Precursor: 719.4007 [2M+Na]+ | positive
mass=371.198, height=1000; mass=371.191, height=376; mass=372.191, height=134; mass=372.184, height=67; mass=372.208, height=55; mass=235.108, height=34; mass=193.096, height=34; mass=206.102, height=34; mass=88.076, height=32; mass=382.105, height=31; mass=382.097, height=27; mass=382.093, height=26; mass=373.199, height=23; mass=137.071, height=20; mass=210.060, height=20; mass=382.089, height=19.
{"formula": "C19H28N2O4", "rdbe": "7", "smiles": "Cc1cc(C)c(C)c(OCCC(=O)NC(C)C(=O)N2CCOCC2)c1", "name": "N-[1-(morpholin-4-yl)-1-oxopropan-2-yl]-3-(2,3,5-trimethylphenoxy)propanamide", "instrument": "Bruker timsTOF Pro 2", "collision_energy": "60 eV", "ccs": "260.6"}
